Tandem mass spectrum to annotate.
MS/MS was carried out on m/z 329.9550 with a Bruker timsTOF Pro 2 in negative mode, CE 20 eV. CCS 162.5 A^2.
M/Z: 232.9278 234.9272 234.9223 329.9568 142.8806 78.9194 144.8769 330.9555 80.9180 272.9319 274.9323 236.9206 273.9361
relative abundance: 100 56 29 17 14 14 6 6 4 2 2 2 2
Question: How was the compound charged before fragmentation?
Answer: [M-H]-
Question: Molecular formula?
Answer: C10H10BrN3O3S
Question: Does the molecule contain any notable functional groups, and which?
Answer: sulfonamide; benzene ring; aryl bromide
Question: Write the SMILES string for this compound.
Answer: Cc1nc(NS(=O)(=O)c2ccc(C)c(Br)c2)no1
